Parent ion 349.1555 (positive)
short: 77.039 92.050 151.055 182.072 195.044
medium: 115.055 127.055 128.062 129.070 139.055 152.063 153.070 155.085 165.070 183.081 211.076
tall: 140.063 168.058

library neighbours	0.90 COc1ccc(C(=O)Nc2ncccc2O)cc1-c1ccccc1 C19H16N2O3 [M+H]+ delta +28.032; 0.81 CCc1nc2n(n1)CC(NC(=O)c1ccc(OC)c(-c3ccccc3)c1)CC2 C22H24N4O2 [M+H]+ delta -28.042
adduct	[M+H]+
formula	C21H20N2O3
fragments	211.076 C14H11O2+, 183.081 C13H11O+, 168.058 C12H8O+, 155.085 C12H11+, 153.070 C12H9+, 152.063 C12H8+, 140.063 C11H8+, 139.055 C11H7+
groups	amide, methoxy, benzene ring, pyridine
smiles	c1(OC)ccc(C)nc1NC(=O)c1ccc(OC)c(-c2ccccc2)c1
instrument	Bruker timsTOF Pro 2
collision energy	60 eV
ccs	189.4
